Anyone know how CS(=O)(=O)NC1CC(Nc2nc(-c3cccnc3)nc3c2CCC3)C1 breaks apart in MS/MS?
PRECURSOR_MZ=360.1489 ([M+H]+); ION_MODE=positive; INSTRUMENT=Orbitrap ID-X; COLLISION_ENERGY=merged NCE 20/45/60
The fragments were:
**30-100%** 360.1484 / 239.1290 / 213.1134
**5-30%** 211.0979 / 196.0869 / 135.0916 / 107.0603 / 70.0650
